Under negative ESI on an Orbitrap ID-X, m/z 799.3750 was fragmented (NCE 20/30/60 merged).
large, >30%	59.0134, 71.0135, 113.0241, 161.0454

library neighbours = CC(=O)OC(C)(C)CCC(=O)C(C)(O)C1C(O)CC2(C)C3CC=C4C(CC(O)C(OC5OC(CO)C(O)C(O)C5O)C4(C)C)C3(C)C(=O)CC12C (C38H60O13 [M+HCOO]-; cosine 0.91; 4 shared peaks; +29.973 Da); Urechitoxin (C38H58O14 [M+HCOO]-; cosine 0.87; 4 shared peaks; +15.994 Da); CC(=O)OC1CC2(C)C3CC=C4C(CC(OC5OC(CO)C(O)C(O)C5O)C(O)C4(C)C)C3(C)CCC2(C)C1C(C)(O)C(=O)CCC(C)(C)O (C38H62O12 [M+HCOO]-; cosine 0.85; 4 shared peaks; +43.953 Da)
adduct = [M+HCOO]-
formula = C38H58O15
class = Steroid lactones
smiles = COC1C(O)C(C)OC(OC2C(CO)OC(OC3CC4CCC5C(CCC6(C)C(C7=CC(=O)OC7)CCC56O)C4(C)C(OC(C)=O)C3)C(O)C2O)C1O
